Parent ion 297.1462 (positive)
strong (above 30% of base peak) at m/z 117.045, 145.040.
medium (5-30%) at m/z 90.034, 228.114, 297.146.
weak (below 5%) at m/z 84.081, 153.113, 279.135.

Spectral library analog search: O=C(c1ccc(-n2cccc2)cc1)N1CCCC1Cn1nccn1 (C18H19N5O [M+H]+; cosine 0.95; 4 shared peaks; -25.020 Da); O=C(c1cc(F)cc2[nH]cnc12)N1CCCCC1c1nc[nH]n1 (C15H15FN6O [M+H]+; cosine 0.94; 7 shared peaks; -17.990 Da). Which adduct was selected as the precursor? [M+H]+. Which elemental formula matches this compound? C15H16N6O. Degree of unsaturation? 11. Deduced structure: O=C(c1cccc2[nH]cnc12)N1CCCCC1c1nc[nH]n1. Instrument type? Bruker timsTOF Pro 2. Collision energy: 20/40/60 eV combined. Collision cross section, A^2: 167.9.
